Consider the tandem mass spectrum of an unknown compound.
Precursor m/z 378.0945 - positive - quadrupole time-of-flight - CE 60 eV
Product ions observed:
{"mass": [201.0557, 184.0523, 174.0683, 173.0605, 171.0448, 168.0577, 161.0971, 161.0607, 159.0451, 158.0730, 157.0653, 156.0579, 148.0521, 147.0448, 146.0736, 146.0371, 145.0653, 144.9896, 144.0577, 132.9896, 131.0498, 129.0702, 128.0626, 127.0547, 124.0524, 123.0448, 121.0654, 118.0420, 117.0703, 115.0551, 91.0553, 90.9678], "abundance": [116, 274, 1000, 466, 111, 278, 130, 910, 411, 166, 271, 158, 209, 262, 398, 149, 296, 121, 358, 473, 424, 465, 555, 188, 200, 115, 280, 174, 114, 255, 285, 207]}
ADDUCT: [M+H]+
NEUTRAL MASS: 377.0868
FORMULA: C17H19N3O3S2
SMILES: COc1ccc2c(c1)C1(CCO2)CC1C(=O)NCc1nnc(SC)s1
